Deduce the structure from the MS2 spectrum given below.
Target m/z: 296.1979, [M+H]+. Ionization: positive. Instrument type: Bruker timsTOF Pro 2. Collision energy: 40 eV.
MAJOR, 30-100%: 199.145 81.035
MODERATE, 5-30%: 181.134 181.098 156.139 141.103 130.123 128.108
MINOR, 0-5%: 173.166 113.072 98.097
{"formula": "C15H25N3O3", "smiles": "CC1CN(CCCNC(=O)NCc2ccco2)CC(C)O1"}
